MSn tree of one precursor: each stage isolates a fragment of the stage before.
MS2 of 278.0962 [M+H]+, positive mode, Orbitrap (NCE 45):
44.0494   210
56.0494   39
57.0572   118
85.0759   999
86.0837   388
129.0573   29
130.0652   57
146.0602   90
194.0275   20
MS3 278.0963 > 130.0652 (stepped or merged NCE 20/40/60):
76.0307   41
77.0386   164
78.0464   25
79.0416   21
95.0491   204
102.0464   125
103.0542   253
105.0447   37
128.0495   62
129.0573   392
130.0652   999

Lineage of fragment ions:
C13H16N3O2S+ -(C4H8N2O2S)-> C9H8N+
FORMULA	C13H15N3O2S
CLASS	Organoheterocyclic compounds > Isoquinolines and derivatives
SMILES	c12ccncc1cccc2S(=O)(=O)N1CCNCC1
NAME	C-1
